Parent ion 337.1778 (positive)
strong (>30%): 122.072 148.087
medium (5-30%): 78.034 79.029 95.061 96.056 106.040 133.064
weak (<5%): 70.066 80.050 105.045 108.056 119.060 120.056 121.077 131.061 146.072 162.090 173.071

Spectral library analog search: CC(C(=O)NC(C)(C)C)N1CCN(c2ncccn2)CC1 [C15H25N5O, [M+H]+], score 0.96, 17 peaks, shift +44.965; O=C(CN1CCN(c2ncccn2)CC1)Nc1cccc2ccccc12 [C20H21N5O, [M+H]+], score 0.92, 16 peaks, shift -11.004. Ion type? [M+H]+. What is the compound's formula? C18H20N6O. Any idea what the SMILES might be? CC(c1nc2ccccc2c(=O)[nH]1)N1CCN(c2ncccn2)CC1. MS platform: Bruker timsTOF Pro 2. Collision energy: 60 eV. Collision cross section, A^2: 181.5.
